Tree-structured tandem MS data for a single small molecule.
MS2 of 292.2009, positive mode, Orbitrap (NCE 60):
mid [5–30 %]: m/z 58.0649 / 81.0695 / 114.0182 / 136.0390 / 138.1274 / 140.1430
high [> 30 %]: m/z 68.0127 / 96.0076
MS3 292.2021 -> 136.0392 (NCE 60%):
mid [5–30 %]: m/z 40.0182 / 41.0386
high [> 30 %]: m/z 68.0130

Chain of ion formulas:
C16H26N3O2+ -(C9H20N2)-> C7H6NO2+
Precursor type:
[M+H]+
Which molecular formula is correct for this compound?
C16H25N3O2
Which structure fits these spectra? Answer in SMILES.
N1(C(=O)c2conc2C(C)(C)N)CCC2(CCCCC2)C1
